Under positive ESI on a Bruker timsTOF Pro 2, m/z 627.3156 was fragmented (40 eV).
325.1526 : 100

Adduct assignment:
[2M+Na]+
If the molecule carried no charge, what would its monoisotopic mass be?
302.1630
Molecular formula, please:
C17H22N2O3
Precursor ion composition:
C34H44N4NaO6+
